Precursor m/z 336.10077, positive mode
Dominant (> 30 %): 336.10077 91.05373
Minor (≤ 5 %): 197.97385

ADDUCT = [M+H]+
NEUTRAL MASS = 335.0938
CANDIDATE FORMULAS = C18H14ClN5 (-0.8 ppm), C8H20ClFN5O4P (+2.8 ppm), C15H14F5NO2 (-2.9 ppm), C8H23ClN5O3PS (-3.8 ppm); 38 CHNOPSFCl formulas within 5 ppm
FORMULA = C18H14ClN5
FRAGMENTS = 91.05373 C7H7+
RDBE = 14
GROUPS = benzene ring, pyrazole, pyrimidine, aryl chloride
SMILES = Clc1ccc(-n2ncc3c(NCc4ccccc4)ncnc32)cc1
INSTRUMENT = Orbitrap ID-X
COLLISION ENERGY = 20% (normalized)
